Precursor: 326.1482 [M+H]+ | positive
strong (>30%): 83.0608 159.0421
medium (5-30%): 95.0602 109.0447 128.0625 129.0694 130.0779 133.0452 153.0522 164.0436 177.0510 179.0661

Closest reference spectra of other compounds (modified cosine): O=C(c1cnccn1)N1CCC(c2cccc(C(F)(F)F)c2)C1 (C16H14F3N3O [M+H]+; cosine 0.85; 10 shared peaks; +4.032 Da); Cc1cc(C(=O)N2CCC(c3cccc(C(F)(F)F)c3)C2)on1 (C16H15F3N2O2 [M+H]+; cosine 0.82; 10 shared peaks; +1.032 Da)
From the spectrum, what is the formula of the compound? C16H18F3N3O
Precursor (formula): C16H19F3N3O+
Canonical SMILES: Cn1cncc1CN1CC(O)CC1c1cccc(C(F)(F)F)c1
MS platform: Bruker timsTOF Pro 2
Which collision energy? 60 eV
CCS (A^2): 166.8
